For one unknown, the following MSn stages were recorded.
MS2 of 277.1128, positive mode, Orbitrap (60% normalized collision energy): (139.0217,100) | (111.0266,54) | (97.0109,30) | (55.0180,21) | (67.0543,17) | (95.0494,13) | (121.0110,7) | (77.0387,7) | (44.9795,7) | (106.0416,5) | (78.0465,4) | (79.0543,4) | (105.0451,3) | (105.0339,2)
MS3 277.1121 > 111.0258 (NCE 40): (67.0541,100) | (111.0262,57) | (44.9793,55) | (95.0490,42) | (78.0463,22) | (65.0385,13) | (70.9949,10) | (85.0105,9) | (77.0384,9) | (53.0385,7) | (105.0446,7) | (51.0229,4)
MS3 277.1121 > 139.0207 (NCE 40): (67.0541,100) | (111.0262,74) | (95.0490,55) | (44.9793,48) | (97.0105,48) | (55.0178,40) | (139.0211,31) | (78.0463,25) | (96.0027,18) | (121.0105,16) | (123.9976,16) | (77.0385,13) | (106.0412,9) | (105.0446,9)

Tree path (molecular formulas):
C13H17N4OS+ -(C7H10N4O)-> C6H7S+
C13H17N4OS+ -(C6H10N4)-> C7H7OS+
{"adduct": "[M+H]+", "formula": "C13H16N4OS", "smiles": "CCc1ccsc1C(=O)Nc1nnc(C)n1C1CC1"}
